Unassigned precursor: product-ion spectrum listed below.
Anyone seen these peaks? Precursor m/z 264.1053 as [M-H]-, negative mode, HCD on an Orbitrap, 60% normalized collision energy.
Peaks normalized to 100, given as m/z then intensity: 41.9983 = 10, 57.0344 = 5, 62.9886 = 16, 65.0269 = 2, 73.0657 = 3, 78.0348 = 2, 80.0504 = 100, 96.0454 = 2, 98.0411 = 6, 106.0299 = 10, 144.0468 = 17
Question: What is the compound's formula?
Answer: C11H17F2NO4
Question: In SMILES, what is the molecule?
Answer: CC(C)(C)OC(=O)N1CCC(F)(F)C(C(=O)O)C1
